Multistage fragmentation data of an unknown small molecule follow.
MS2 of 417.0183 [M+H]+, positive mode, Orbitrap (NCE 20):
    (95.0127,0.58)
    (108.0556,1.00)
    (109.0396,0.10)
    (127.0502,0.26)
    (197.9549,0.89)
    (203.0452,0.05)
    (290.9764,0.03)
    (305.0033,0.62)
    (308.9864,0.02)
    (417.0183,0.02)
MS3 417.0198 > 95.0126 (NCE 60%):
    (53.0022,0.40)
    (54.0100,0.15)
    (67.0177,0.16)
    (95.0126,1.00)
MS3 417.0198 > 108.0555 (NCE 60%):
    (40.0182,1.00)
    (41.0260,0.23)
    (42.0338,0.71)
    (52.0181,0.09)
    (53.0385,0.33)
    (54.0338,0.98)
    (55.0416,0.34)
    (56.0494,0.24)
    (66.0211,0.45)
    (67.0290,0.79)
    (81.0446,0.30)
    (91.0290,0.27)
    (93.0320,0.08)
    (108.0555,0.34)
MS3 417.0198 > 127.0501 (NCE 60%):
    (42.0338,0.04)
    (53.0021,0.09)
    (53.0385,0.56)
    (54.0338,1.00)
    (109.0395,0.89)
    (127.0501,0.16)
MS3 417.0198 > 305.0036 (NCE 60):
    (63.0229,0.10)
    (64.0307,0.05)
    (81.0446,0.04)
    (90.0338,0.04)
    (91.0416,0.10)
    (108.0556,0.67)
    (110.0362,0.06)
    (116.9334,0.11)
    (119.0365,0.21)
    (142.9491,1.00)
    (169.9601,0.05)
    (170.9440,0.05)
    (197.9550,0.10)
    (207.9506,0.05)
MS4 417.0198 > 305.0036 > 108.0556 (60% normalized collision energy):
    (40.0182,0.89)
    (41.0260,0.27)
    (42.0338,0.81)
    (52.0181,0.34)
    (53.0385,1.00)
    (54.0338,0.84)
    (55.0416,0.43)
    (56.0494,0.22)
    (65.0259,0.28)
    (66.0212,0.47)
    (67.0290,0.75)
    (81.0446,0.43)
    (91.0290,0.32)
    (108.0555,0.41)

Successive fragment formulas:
C17H14BrN4O4+ -(C12H11BrN4O2)-> C5H3O2+
C17H14BrN4O4+ -(C12H8BrNO4)-> C5H6N3+
C17H14BrN4O4+ -(C5H4O3)-> C12H10BrN4O+ -(C7H4BrNO)-> C5H6N3+
FORMULA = C17H13BrN4O4
NAME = 4-bromo-2-[(E)-{2-[(3-methyl-1H-pyrazol-5-yl)carbonyl]hydrazinylidene}methyl]phenyl furan-2-carboxylate
SMILES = Cc1cc(C(=O)NN=Cc2cc(Br)ccc2OC(=O)c2ccco2)n[nH]1
